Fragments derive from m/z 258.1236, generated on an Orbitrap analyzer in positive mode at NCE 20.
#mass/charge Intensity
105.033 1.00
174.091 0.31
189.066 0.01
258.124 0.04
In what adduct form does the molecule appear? [M+H]+. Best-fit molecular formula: C14H15N3O2. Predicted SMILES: n1nc(C)oc1C1CCCN1C(=O)c1ccccc1.
